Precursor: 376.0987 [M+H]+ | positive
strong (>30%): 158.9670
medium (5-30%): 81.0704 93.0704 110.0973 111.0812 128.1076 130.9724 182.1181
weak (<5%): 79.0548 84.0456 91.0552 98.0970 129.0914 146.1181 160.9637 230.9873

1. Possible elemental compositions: C16H22ClNO5S (+1.9 ppm), C7H18F5N7OS2 (-5.4 ppm), C13H17F4NO7 (-7.2 ppm), C12H24Cl2N3O4P (+8.7 ppm), C10H11F6N7O2 (+9.5 ppm); 126 CHNOPSFCl formulas within 10 ppm
2. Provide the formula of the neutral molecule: C16H22ClNO5S
3. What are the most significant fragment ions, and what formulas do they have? 182.1181 C10H16NO2+; 158.9670 C6H4ClOS+; 130.9724 C5H4ClS+; 128.1076 C7H14NO+; 111.0812 C7H11O+
4. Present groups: amide, sulfone, alcohol, benzene ring, aryl chloride
5. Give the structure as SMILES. O=C(CCS(=O)(=O)c1cccc(Cl)c1)NCC1(CO)CCOCC1
6. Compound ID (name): 3-(3-chlorobenzenesulfonyl)-N-{[4-(hydroxymethyl)oxan-4-yl]methyl}propanamide
7. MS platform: Bruker timsTOF Pro 2
8. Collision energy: 40 eV
9. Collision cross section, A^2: 190.0
